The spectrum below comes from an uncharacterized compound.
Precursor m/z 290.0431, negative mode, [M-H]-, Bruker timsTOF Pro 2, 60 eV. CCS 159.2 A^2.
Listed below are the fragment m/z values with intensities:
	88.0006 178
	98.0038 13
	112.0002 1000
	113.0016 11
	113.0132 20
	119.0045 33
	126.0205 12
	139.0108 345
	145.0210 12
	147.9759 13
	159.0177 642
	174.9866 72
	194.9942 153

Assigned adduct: [M-H]-. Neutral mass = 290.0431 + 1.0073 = 291.0504 Da.
A 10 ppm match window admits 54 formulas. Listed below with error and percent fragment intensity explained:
C10H14NO7P -1.4 ppm, 92%
C10H9ClF3N5 +1.8 ppm, 99%
C8H8F3N7S -3.5 ppm, 95%
C10H11F2N3O3S +5.0 ppm, 100%
Rather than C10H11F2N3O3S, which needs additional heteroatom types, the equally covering C10H9ClF3N5 is selected (+1.8 ppm, RDBE 7).
Given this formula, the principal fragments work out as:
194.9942 C6H3ClF3N2-, loss of C4H5N3
174.9866 C6H2ClF2N2-, loss of C4H6FN3
159.0177 C6H2F3N2-, loss of C4H6ClN3
139.0108 C6HF2N2-, loss of C4H7ClFN3
Answer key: 3-chloro-N-[2-(1H-1,2,3-triazol-4-yl)ethyl]-5-(trifluoromethyl)pyridin-2-amine (C10H9ClF3N5); SMILES FC(F)(F)c1cnc(NCCc2c[nH]nn2)c(Cl)c1
